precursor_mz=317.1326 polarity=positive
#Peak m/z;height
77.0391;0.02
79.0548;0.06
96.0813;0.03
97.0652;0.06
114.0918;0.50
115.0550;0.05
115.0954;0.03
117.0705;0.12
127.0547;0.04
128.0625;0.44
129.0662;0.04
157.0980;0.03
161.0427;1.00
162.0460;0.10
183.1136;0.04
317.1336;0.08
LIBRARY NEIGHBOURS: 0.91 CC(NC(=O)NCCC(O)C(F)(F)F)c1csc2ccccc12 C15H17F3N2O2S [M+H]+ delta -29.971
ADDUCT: [M+H]+
FORMULA: C17H20N2O2S
FRAGMENTS: 183.1136 C9H15N2O2+; 161.0427 C10H9S+; 114.0918 C6H12NO+; 97.0652 C6H9O+; 79.0548 C6H7+
SMILES: c1(C(C)NC(=O)NC2CC3CCC2O3)csc2ccccc12
INSTRUMENT: Bruker timsTOF Pro 2
COLLISION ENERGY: 20/40/60 eV combined
CCS: 169.9
